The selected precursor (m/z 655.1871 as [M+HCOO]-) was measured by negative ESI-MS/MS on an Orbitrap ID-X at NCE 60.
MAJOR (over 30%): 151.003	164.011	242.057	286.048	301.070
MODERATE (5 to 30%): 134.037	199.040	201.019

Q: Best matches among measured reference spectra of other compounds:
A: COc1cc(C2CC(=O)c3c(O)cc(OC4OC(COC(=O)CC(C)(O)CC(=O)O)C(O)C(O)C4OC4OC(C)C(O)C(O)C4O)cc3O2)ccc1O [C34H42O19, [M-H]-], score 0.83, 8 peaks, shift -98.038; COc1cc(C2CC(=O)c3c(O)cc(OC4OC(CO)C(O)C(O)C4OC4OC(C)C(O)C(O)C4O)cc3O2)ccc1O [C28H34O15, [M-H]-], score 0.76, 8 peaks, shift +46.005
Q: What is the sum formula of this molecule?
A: C28H34O15
Q: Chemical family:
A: Phenylpropanoids and polyketides > Flavonoids > Flavonoid glycosides
Q: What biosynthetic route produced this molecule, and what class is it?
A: Shikimates and Phenylpropanoids / Flavonoids / Flavanones
Q: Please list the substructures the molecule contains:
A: ketone, phenol, alcohol, methoxy, glycoside, benzene ring
Q: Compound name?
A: hesperidin
Q: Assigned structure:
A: COc1ccc(C2CC(=O)c3c(O)cc(OC4OC(COC5OC(C)C(O)C(O)C5O)C(O)C(O)C4O)cc3O2)cc1O
